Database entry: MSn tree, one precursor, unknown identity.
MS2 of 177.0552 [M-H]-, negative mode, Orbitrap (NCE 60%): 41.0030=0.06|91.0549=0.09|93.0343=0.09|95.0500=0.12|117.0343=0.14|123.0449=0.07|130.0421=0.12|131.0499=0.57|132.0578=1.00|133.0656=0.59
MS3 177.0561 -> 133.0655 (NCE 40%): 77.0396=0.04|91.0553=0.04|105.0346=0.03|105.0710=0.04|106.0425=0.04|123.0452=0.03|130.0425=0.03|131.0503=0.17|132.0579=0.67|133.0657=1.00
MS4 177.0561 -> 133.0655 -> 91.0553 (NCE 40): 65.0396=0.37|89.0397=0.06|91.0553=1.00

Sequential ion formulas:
C10H9O3- -(CO2)-> C9H9O- -(C2H2O)-> C7H7-
{"formula": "C10H10O3", "np_class": "Polyketides / Cyclic polyketides", "smiles": "CCC1OC(=O)c2cc(O)ccc21", "name": "3-ethyl-6-hydroxyphthalide", "reported_from": "Curvularia lunata"}
